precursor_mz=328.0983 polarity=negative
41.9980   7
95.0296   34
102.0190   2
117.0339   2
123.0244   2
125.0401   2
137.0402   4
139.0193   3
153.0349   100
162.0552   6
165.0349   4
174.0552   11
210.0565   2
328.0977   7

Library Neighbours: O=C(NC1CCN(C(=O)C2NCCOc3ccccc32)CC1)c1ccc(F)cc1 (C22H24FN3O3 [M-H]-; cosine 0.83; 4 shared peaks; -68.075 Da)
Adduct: [M-H]-
Formula: C18H16FNO4
Fragments: 174.0552 C10H8NO2-, 95.0296 C6H4F-, 41.9980 CNO-
Diagnostic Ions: 41.9980 = cyanate
Groups: ester, amide, ketone, benzene ring, aryl fluoride
Smiles: c1(F)ccc(C(=O)COC(=O)CNC(=O)Cc2ccccc2)cc1
Name: 2-(4-fluorophenyl)-2-oxoethyl [(phenylacetyl)amino]acetate
Instrument: Orbitrap ID-X
Collision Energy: NCE 15/20/60 merged
